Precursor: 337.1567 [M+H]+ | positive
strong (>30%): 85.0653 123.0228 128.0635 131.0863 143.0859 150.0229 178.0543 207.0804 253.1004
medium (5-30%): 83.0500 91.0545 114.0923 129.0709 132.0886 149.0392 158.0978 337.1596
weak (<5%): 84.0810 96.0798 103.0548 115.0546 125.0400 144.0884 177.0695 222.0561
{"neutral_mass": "336.1508", "candidate_formulas": "C17H27ClF2S (+1.2 ppm), C17H24N2O3S (-4.0 ppm), C15H20F4N2O2 (+9.9 ppm); 53 CHNOPSFCl formulas within 10 ppm", "formula": "C17H24N2O3S", "precursor_ion": "C17H25N2O3S+", "fragments": "253.1004 C12H17N2O2S+; 178.0543 C6H12NO3S+; 158.0978 C11H12N+; 150.0229 C4H8NO3S+; 143.0859 C11H11+; 131.0863 C10H11+; 128.0635 C10H8+; 85.0653 C5H9O+", "rdbe": "7", "name": "N-methyl-N-(oxan-4-yl)-4-phenyl-1,2,3,6-tetrahydropyridine-1-sulfonamide", "smiles": "CN(C1CCOCC1)S(=O)(=O)N1CC=C(c2ccccc2)CC1", "instrument": "Bruker timsTOF Pro 2", "collision_energy": "stepped 20/40/60 eV", "ccs": "253.7"}
